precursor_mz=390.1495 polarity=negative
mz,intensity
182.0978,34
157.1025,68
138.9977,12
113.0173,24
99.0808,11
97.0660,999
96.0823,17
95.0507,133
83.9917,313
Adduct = [M+HCOO]-
Formula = C18H23N3O2S
Precursor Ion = C19H24N3O4S-
Smiles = O=C(NCc1nccs1)NC(c1ccccc1)C1(CO)CCCC1
Name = 1-{[1-(hydroxymethyl)cyclopentyl](phenyl)methyl}-3-[(1,3-thiazol-2-yl)methyl]urea
Instrument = Bruker timsTOF Pro 2
Collision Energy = 60 eV
Ccs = 194.7
